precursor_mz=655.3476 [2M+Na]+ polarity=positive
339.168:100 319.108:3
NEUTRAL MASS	316.1787
FORMULA	C18H24N2O3
INSTRUMENT	Bruker timsTOF Pro 2
COLLISION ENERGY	60 eV
CCS	254.4
